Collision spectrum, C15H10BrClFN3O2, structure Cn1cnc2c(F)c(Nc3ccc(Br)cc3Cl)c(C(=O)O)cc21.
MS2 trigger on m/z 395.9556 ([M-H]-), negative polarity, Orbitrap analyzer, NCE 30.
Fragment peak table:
**ABUNDANT (above 30% of base peak)** 78.9182 316.9348 331.9584 [C14H8BrClN3-]
**LESS ABUNDANT (5-30%)** 351.9645 [C14H9BrClFN3-]
**LOW ABUNDANCE (below 5%)** 252.0321 295.9815 [C14H7BrN3-] 300.9641 315.9878 [C14H8BrFN3-] 336.9413
